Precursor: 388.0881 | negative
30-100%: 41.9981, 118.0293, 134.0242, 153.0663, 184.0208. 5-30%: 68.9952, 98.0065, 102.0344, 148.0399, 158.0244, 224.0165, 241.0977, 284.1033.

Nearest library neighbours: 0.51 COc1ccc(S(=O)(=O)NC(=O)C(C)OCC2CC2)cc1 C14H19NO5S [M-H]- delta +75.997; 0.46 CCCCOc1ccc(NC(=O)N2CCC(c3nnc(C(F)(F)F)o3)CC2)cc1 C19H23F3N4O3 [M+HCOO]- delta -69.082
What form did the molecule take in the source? [M+Cl]-
Which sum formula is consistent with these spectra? C16H17F2N3O4
Which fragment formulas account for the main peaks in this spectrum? 153.0663 C7H9N2O2-, 134.0242 C7H4NO2-, 118.0293 C7H4NO-, 102.0344 C7H4N-, 41.9981 CNO-
What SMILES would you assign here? NC(=O)C1(NC(=O)CN2C(=O)C(F)(F)Oc3ccccc32)CCCC1
Instrument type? Orbitrap ID-X
Collision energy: 60% (normalized)
